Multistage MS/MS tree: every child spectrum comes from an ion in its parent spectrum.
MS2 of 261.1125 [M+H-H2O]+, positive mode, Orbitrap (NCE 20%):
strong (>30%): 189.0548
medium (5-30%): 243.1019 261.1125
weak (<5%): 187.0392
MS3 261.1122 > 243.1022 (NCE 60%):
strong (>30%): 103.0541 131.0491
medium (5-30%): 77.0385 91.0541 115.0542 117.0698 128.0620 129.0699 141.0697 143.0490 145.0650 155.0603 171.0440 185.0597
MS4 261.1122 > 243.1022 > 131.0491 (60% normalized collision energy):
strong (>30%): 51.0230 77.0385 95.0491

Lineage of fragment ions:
C15H17O4+ -(H2O)-> C15H15O3+ -(C6H8O2)-> C9H7O+
Which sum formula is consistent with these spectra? C15H18O5. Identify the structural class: Phenylpropanoids and polyketides > Coumarins and derivatives. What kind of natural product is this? Shikimates and Phenylpropanoids; Coumarins. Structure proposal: COc1ccc2ccc(=O)oc2c1CC(O)C(C)(C)O. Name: Meranzin.
